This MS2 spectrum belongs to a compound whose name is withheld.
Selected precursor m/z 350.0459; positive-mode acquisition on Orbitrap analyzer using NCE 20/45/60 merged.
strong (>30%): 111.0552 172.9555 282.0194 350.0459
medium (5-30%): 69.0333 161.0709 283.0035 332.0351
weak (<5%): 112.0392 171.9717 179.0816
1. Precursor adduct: [M+H]+
2. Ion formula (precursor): C16H14Cl2N3O2+
3. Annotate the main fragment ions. 282.0194 C12H10Cl2N3O+, 172.9555 C7H3Cl2O+, 69.0333 C4H5O+
4. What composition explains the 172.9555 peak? C7H3Cl2O+
5. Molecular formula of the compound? C16H13Cl2N3O2
6. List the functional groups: amide; benzene ring; pyridine; aryl chloride
7. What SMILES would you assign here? O=C(Nc1ccnc(NC(=O)C2CC2)c1)c1c(Cl)cccc1Cl
